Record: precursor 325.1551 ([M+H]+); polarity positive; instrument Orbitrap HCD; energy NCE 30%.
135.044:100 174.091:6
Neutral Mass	324.1474
Candidate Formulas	C10H22FN6O3P (+1.0 ppm), C19H20N2O3 (+1.3 ppm), C14H23F3N2OS (-1.5 ppm); 21 CHNOPSFCl formulas within 5 ppm
Formula	C19H20N2O3
Fragments	174.091 C11H12NO+; 135.044 C8H7O2+
Smiles	COc1ccccc1C(=O)NC1CCN(c2ccc(C)cc2)C1=O
Name	2-methoxy-N-[1-(4-methylphenyl)-2-oxopyrrolidin-3-yl]benzamide
